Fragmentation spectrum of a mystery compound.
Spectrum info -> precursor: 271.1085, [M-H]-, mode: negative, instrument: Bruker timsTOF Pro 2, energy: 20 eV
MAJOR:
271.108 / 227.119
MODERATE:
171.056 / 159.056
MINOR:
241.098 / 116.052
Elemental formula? C15H16N2O3. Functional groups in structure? carboxylic acid, amide, benzene ring, indole, pyrrolidine. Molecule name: 1-(1H-indole-5-carbonyl)-3-methylpyrrolidine-3-carboxylic acid. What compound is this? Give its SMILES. CC1(C(=O)O)CCN(C(=O)c2ccc3[nH]ccc3c2)C1.
